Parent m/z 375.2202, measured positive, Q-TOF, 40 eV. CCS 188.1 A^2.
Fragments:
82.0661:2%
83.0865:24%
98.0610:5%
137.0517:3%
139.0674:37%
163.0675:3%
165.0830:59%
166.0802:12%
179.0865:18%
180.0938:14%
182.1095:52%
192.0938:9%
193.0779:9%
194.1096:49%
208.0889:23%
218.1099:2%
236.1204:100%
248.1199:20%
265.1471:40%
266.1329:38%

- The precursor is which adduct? [M+H]+
- Proposed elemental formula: C20H27FN4O2
- Inferred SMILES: O=C(C1CN(C(=O)C2CCCCC2)C1)N1CCN(c2ccc(F)cn2)CC1
